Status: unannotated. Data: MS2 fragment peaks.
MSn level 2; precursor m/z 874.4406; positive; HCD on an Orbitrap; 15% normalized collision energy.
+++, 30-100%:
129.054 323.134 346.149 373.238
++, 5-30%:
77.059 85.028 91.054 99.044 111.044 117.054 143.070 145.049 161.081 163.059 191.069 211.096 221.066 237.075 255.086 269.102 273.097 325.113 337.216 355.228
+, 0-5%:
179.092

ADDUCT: [M+NH4]+
FORMULA: C42H64O18
CLASS: Organic oxygen compounds > Organooxygen compounds > Carbohydrates and carbohydrate conjugates
GROUPS: lactone, alcohol, methoxy, glycoside
SMILES: C=C1C(C2=CC(=O)OC2)CCC2(O)C1CC1C2CCC2CC(OC3OC(C)C(OC4OC(COC5OC(CO)C(O)C(O)C5O)C(O)C(O)C4O)C(OC)C3O)CCC21C
REPORTED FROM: Thevetia peruviana, Thevetia neriifolia
